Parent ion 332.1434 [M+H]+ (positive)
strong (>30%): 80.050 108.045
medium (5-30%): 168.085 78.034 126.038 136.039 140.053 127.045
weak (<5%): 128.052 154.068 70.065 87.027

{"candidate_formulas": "C17H21N3O2S (+2.0 ppm), C22H18FNO (-3.4 ppm), C12H21F4N3OS (+6.0 ppm), C14H22F5NS (-9.6 ppm); 53 CHNOPSFCl formulas within 10 ppm", "formula": "C17H21N3O2S", "smiles": "C1CC(c2nc(C)c(C)s2)CN(C(=O)Cn2ccccc2=O)C1", "instrument": "Bruker timsTOF Pro 2", "collision_energy": "60 eV", "ccs": "168.5"}
